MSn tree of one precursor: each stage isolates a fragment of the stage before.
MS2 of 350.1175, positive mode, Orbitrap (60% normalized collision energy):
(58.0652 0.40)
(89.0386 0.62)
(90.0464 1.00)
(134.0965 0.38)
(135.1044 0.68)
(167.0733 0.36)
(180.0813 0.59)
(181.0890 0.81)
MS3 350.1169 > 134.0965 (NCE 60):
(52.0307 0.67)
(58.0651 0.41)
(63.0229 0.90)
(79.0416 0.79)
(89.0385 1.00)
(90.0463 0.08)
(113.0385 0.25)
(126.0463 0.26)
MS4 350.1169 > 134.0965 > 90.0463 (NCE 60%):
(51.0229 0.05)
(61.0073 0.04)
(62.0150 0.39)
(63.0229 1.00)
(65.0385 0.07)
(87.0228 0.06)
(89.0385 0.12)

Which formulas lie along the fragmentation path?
C16H20N3O4S+ -(C7H8N2O4S)-> C9H12N+ -(C2H6N)-> C7H6+
Q: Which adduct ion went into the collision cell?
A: [M+H]+
Q: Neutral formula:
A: C16H19N3O4S
Q: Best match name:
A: Resminostat
Q: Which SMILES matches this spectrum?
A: CN(C)Cc1ccc(S(=O)(=O)n2ccc(C=CC(=O)NO)c2)cc1
